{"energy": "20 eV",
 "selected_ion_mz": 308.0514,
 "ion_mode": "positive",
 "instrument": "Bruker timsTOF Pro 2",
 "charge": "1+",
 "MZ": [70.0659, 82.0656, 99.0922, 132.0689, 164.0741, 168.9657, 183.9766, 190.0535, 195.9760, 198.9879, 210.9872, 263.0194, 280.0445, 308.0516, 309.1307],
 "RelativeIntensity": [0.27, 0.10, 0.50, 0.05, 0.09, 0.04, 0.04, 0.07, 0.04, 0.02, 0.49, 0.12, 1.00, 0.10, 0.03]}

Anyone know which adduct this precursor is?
[M+H]+
Monoisotopic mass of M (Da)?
307.0433
Annotate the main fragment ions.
82.0656 C5H8N+, 70.0659 C4H8N+
Looking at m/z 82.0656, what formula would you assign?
C5H8N+
Formula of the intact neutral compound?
C12H14BrN5
Unsaturation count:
8
Identify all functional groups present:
secondary amine, benzene ring, pyrrolidine, aryl bromide
Assigned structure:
n1nc(-c2ccc(Br)cc2)nn1CC1CCNC1
